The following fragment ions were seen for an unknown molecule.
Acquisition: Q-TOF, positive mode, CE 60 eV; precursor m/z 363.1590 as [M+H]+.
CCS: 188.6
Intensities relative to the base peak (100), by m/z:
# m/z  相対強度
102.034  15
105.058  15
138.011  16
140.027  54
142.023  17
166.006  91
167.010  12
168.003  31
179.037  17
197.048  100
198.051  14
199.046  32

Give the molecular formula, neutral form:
C18H23ClN4O2
Structure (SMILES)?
Cc1noc(CNc2ccc(C(=O)N(C)C3CCCCC3)c(Cl)c2)n1
